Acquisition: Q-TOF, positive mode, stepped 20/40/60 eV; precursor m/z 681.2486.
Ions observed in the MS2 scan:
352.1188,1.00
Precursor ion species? [2M+Na]+. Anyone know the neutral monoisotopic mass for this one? 329.1288. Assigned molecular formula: C16H16FN5O2. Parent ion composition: C32H32F2N10NaO4+.
